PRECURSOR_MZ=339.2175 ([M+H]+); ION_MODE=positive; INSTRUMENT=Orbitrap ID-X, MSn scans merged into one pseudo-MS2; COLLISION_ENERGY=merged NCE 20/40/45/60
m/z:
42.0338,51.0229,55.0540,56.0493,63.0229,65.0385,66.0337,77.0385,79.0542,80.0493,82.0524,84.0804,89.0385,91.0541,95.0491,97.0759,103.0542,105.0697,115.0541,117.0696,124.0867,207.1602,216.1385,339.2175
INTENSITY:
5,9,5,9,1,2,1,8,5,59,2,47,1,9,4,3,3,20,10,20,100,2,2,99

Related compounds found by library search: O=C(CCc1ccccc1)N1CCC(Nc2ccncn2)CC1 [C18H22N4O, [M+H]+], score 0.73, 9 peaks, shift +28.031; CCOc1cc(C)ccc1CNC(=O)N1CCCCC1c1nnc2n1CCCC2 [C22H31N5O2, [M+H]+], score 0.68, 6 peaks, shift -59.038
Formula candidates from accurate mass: C16H31FO6 (-0.7 ppm), C20H26N4O (-1.3 ppm), C19H30O5 (+2.7 ppm), C17H35FOS2 (-3.3 ppm), C17H32F2O2S (+3.3 ppm); 12 CHNOPSFCl formulas within 5 ppm
Proposed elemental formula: C20H26N4O
How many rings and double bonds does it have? 10
What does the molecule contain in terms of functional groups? amide, benzene ring, piperidine, pyrimidine
Report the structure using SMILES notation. Cc1cc(N(C)C2CCN(C(=O)CCc3ccccc3)CC2)ncn1
